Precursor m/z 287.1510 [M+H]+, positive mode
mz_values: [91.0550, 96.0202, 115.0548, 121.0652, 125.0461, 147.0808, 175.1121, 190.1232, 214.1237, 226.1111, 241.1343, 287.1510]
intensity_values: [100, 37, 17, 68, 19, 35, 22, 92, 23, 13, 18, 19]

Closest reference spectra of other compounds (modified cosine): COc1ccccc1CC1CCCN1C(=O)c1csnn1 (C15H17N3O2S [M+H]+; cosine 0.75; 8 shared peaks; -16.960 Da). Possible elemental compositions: C10H21F3N4S (-0.6 ppm), C7H20ClFN8O (+1.6 ppm), C15H18N4O2 (+2.6 ppm); 22 CHNOPSFCl formulas within 10 ppm. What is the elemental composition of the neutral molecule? C15H18N4O2. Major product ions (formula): 190.1232 C12H16NO+; 175.1121 C12H15O+; 147.0808 C10H11O+; 125.0461 C4H5N4O+; 121.0652 C8H9O+; 115.0548 C9H7+; 96.0202 C3H2N3O+; 91.0550 C7H7+. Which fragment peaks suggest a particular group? 91.0550 = benzyl/tropylium. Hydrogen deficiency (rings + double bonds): 9. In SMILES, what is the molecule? COc1ccccc1CC1CCCN1C(=O)c1c[nH]nn1. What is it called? 4-{2-[(2-methoxyphenyl)methyl]pyrrolidine-1-carbonyl}-1H-1,2,3-triazole. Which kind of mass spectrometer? Bruker timsTOF Pro 2. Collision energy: stepped 20/40/60 eV.
